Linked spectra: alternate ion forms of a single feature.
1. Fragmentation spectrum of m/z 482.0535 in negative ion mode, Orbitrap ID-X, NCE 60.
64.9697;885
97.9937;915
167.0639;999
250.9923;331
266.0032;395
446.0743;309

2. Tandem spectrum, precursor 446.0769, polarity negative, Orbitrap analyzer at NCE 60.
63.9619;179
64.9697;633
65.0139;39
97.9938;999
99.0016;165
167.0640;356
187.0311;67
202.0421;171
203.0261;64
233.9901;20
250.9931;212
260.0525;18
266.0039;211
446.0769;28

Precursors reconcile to 447.0841 from 482.0535 as [M+Cl]-; 447.0842 from 446.0769 as [M-H]-.
- From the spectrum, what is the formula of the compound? C21H22ClN3O2S2
- Major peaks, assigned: from the [M+Cl]- precursor, 64.9697 HO2S-
- In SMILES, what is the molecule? O=S(=O)(NCC1CCCN(c2nccs2)C1)c1cccc(-c2ccc(Cl)cc2)c1
